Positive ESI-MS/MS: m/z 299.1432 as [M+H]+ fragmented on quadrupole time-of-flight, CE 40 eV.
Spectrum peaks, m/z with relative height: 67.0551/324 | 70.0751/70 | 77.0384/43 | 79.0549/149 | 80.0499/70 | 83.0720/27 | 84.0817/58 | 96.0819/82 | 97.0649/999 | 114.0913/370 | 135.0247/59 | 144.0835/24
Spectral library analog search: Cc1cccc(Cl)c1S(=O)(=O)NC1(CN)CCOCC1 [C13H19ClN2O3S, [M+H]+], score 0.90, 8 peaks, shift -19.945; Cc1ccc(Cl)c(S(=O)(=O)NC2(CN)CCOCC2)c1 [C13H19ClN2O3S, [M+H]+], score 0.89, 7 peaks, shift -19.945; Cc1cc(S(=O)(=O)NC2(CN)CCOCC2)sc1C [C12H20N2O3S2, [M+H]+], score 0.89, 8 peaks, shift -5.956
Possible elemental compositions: C12H16F2N6O (+1.9 ppm), C14H22N2O3S (+2.7 ppm), C14H22F4S (-6.4 ppm); 30 CHNOPSFCl formulas within 10 ppm
Assigned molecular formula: C14H22N2O3S
Assigned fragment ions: 114.0913 C6H12NO+, 97.0649 C6H9O+, 96.0819 C6H10N+, 84.0817 C5H10N+, 80.0499 C5H6N+, 79.0549 C6H7+, 77.0384 C6H5+, 67.0551 C5H7+
What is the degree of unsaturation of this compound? 5
Which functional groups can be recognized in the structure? primary amine, sulfonamide, benzene ring
Inferred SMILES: CCc1ccccc1S(=O)(=O)NC1(CN)CCOCC1
